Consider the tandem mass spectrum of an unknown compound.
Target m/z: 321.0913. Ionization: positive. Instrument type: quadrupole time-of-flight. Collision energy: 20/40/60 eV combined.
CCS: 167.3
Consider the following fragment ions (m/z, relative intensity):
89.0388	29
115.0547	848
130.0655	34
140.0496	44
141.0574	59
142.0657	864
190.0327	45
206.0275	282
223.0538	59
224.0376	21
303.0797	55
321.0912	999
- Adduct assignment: [M+H]+
- Formula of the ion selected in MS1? C15H17N2O4S+
- So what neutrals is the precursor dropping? H2O (water) to 303.0797
- Identify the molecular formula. C15H16N2O4S
- What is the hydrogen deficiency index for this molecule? 9
- Structure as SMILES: S(=O)(=O)(NC1CC(C(=O)O)C1)c1cccc2ccc(C)nc12
